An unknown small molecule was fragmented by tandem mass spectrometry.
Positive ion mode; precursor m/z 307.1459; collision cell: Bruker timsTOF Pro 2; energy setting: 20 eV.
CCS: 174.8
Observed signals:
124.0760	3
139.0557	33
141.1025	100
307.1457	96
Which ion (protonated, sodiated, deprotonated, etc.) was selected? [M+H]+
From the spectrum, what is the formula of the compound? C16H19FN2O3
Inferred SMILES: COc1ccc(CC(=O)N2CCCC3C(=O)NCC32)cc1F
